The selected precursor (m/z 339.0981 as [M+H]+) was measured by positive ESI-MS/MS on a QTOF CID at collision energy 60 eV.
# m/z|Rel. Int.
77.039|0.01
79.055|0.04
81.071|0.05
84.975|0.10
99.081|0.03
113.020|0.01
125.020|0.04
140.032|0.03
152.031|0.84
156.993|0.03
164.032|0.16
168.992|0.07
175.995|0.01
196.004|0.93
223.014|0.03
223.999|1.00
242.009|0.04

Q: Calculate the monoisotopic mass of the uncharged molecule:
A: 338.0901
Q: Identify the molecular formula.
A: C16H16F2N2O2S
Q: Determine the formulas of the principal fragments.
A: 223.999 C10H4F2NOS+, 196.004 C9H4F2NS+, 81.071 C6H9+
Q: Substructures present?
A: amide; benzene ring; thiazole; aryl fluoride
Q: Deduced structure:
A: CC1(CNC(=O)c2csc(-c3c(F)cccc3F)n2)CCCO1
Q: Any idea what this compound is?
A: 2-(2,6-difluorophenyl)-N-[(2-methyloxolan-2-yl)methyl]-1,3-thiazole-4-carboxamide
